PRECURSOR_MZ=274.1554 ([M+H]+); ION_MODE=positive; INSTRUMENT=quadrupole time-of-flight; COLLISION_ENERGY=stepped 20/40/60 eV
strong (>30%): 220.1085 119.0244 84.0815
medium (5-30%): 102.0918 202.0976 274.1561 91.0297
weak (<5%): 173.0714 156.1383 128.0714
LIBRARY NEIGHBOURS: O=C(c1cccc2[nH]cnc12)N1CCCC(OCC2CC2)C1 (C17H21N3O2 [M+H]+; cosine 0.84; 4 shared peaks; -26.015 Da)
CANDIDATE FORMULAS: C15H19N3O2 (+1.5 ppm), C10H20ClN7 (+4.6 ppm), C14H24ClNO2 (-5.2 ppm); 12 CHNOPSFCl formulas within 10 ppm
FORMULA: C15H19N3O2
FRAGMENTS: 220.1085 C11H14N3O2+; 202.0976 C11H12N3O+; 119.0244 C6H3N2O+; 102.0918 C5H12NO+; 91.0297 C5H3N2+; 84.0815 C5H10N+
SMILES: N#Cc1cc(C(=O)N2CCCC(OCC3CC3)C2)c[nH]1
